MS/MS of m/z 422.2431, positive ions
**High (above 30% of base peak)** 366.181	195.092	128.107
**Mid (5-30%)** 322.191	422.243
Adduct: [M+H]+
Formula: C25H31N3O3
Fragments: 366.181 C21H24N3O3+, 322.191 C20H24N3O+, 195.092 C13H11N2+, 128.107 C7H14NO+
Smiles: c1(-c2nc3ccccc3n2C(CO)C2CCN(C(=O)OC(C)(C)C)CC2)ccccc1
Instrument: Orbitrap ID-X
Collision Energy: NCE 30%
